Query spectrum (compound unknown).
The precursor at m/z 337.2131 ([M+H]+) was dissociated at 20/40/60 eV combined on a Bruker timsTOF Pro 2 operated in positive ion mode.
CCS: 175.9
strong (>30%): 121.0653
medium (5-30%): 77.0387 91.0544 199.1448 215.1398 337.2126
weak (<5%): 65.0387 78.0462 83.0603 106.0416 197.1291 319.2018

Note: [M+H]+ assumed; M = 337.2131 - 1.0073 = 336.2058 Da.
Filtering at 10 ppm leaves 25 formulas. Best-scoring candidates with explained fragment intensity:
C18H28N2O4 +2.7 ppm, 100%
C16H25FN6O -4.7 ppm, 88%
C18H29ClN4 -6.7 ppm, 86%
The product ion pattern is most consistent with C18H28N2O4 (mass error +2.7 ppm, RDBE 6).
With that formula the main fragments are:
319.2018 C18H27N2O3+, loss of water (H2O)
215.1398 C10H19N2O3+, loss of C8H10O
199.1448 C10H19N2O2+, loss of C8H10O2
121.0653 C8H9O+, loss of C10H20N2O3
91.0544 C7H7+, loss of C11H22N2O4; benzyl/tropylium
78.0462 C6H6+, loss of C12H23N2O4
77.0387 C6H5+, loss of C12H24N2O4; phenyl
Here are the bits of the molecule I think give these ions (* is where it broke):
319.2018 *C(C)(C)CN1CCN(C(=O)COCc2cccc(OC)c2)CC1
215.1398 *OCC(=O)N1CCN(CC(C)(C)O)CC1
199.1448 *CC(=O)N1CCN(CC(C)(C)O)CC1
121.0653 *Cc1cccc(OC)c1
The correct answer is 1-[4-(2-hydroxy-2-methylpropyl)piperazin-1-yl]-2-[(3-methoxyphenyl)methoxy]ethan-1-one, C18H28N2O4, SMILES OC(C)(C)CN1CCN(C(=O)COCc2cccc(OC)c2)CC1.
